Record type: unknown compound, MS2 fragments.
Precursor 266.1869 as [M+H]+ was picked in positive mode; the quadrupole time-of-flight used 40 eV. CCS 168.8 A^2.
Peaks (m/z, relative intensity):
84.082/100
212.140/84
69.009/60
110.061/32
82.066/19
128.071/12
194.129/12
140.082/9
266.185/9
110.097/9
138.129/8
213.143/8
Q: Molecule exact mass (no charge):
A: 265.1790
Q: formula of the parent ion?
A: C14H24N3O2+
Q: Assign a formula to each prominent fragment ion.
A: 212.140 C10H18N3O2+, 194.129 C10H16N3O+, 140.082 C6H10N3O+, 110.097 C7H12N+, 110.061 C6H8NO+, 84.082 C5H10N+, 82.066 C5H8N+, 69.009 C2HN2O+
Q: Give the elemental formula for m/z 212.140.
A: C10H18N3O2+
Q: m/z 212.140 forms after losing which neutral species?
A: C4H6
Q: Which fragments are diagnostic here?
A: 84.082 = tetrahydropyridinium (piperidine type)
Q: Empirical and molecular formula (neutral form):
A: C14H23N3O2
Q: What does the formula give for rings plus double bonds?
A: 5
Q: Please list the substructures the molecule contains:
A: piperidine
Q: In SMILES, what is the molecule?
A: C(C)(C)c1noc(N2CCC(OC3CCC3)CC2)n1
